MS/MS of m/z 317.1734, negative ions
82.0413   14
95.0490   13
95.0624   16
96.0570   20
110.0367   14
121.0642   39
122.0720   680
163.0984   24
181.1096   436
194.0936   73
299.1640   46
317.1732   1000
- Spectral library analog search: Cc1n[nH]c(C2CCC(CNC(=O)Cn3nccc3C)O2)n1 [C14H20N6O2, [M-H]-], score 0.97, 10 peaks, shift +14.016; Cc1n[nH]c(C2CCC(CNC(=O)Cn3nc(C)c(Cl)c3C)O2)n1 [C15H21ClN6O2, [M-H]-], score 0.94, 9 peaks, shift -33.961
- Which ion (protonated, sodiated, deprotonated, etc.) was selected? [M-H]-
- Which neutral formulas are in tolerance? C15H22N6O2 (+0.8 ppm), C17H28F2OS (-7.0 ppm), C12H26N6O2S (-9.8 ppm); 24 CHNOPSFCl formulas within 10 ppm
- What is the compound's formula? C15H22N6O2
- Output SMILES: Cc1cc(C)n(CC(=O)NCC2CCC(c3nc(C)n[nH]3)O2)n1
- Which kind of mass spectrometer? Bruker timsTOF Pro 2
- Collision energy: 20/40/60 eV combined
- CCS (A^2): 179.5
